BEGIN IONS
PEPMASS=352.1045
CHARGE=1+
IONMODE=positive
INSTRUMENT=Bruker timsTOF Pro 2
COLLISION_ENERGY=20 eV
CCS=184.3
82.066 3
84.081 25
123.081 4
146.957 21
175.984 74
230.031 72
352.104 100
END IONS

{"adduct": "[M+H]+", "formula": "C17H21NO3S2", "smiles": "Cc1ccc(OC2CCN(S(=O)(=O)c3ccsc3)CC2)cc1C", "name": "4-(3,4-dimethylphenoxy)-1-(thiophene-3-sulfonyl)piperidine"}
